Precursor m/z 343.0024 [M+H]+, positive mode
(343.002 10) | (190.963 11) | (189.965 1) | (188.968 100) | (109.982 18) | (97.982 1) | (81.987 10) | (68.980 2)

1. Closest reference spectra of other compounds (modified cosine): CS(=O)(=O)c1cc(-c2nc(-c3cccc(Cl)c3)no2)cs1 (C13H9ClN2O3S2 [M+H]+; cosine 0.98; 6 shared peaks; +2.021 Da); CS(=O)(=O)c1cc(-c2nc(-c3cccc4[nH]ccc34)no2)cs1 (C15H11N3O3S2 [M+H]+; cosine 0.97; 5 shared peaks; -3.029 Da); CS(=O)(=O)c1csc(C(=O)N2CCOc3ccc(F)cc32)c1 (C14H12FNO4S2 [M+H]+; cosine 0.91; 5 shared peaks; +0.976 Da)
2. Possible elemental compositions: C14H12FO3PS2 (+0.5 ppm), C13H8F2N2O3S2 (+2.0 ppm), C10H4ClF5N4O2 (+2.4 ppm), C11H5F3N6S2 (-5.3 ppm); 133 CHNOPSFCl formulas within 10 ppm
3. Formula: C13H8F2N2O3S2
4. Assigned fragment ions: 81.987 C4H2S+
5. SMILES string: CS(=O)(=O)c1cc(-c2nc(-c3cc(F)cc(F)c3)no2)cs1
6. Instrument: Bruker timsTOF Pro 2
7. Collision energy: stepped 20/40/60 eV
8. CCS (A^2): 177.8
